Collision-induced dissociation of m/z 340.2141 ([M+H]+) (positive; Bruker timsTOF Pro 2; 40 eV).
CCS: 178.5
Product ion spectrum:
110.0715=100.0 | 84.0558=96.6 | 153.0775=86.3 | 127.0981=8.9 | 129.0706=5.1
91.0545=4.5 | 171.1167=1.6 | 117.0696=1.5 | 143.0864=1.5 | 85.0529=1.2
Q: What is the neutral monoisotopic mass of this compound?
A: 339.2059
Q: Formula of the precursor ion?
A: C19H26N5O+
Q: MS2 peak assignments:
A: 153.0775 C6H9N4O+; 110.0715 C5H8N3+; 84.0558 C3H6N3+
Q: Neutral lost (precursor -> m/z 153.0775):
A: C13H17N
Q: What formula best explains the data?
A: C19H25N5O
Q: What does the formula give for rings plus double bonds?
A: 10
Q: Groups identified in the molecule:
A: urea, benzene ring
Q: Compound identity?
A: N-[1-(4-methyl-4H-1,2,4-triazol-3-yl)ethyl]-6-phenyl-7-azabicyclo[4.2.0]octane-7-carboxamide
Q: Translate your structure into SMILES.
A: C(C)(NC(=O)N1CC2CCCCC21c1ccccc1)c1nncn1C
